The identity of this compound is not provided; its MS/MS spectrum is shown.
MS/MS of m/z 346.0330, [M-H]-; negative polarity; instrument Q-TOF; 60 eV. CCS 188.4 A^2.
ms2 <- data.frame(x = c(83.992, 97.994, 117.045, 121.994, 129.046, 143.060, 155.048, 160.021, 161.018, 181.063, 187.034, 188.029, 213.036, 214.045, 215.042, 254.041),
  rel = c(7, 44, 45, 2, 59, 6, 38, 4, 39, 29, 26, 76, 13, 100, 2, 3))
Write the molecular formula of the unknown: C15H13N3O3S2. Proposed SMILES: O=C(O)CSCC(=O)Nc1ccc(-c2cn3ccsc3n2)cc1.
